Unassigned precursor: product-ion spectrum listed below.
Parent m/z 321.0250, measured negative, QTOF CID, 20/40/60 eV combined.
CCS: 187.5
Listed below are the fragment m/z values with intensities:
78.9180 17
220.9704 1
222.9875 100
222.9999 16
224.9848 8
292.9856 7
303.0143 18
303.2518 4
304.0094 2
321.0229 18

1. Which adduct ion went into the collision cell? [M-H]-
2. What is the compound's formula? C14H15BrN2O2
3. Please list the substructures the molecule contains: amide, alcohol, benzene ring, indole, aryl bromide
4. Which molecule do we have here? N-[(5-bromo-1H-indol-2-yl)methyl]-1-hydroxycyclobutane-1-carboxamide
5. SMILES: OC1(C(=O)NCc2cc3cc(Br)ccc3[nH]2)CCC1
